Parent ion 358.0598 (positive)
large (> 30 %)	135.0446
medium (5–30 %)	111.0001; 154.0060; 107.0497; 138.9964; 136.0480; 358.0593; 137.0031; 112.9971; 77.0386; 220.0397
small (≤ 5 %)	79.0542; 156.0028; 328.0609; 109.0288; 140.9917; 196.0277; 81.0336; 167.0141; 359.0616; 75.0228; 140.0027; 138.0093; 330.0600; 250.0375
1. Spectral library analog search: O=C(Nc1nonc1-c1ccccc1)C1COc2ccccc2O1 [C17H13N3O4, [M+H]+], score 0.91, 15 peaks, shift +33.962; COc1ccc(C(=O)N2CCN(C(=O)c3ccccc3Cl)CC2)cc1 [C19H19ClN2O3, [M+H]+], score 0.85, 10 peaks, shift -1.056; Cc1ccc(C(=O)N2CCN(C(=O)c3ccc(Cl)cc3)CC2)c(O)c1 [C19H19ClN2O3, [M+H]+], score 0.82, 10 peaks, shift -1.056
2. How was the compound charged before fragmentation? [M+H]+
3. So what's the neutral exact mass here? 357.0516
4. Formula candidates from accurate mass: C17H12ClN3O4 (+2.5 ppm), C12H12FN5O5S (-5.0 ppm), C11H20Cl2F3NO2S (-5.2 ppm), C12H14F3NO6S (+8.8 ppm); 130 CHNOPSFCl formulas within 10 ppm
5. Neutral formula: C17H12ClN3O4
6. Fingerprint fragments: 77.0386 = phenyl
7. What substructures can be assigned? amide; benzene ring; aryl chloride
8. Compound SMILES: N(C(=O)C1COc2ccccc2O1)c1nonc1-c1ccc(Cl)cc1
9. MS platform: Bruker timsTOF Pro 2
10. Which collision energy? 20/40/60 eV combined
11. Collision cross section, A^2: 172.7
